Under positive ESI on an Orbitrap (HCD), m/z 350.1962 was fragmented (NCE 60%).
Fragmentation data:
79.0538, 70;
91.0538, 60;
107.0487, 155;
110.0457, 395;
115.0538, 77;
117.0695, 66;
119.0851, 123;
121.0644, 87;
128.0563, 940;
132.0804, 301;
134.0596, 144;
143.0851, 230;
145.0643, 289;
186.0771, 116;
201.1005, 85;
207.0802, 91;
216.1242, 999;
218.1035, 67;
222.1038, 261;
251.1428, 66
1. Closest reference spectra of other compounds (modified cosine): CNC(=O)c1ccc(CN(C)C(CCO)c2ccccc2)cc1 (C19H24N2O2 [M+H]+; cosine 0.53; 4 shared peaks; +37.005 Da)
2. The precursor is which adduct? [M+H]+
3. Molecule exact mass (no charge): 349.1903
4. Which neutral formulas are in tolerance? C20H31NS2 (-2.5 ppm), C13H28N5O4P (+3.0 ppm), C14H27F4NO4 (+3.7 ppm), C20H23N5O (-3.8 ppm), C20H28FNOS (+3.9 ppm); 15 CHNOPSFCl formulas within 5 ppm
5. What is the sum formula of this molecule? C20H23N5O
6. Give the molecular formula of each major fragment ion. 216.1242 C11H14N5+, 186.0771 C9H8N5+, 145.0643 C10H9O+, 143.0851 C11H11+, 132.0804 C9H10N+, 119.0851 C9H11+, 110.0457 C3H4N5+, 107.0487 C7H7O+
7. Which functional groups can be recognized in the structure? methoxy, benzene ring
8. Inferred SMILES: c1(OC)ccccc1C1CC(c2ccc(CC)cc2)Nc2nc(N)nn21
9. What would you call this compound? 5-(4-ethylphenyl)-7-(2-methoxyphenyl)-4,5,6,7-tetrahydro[1,2,4]triazolo[1,5-a]pyrimidin-2-ylamine
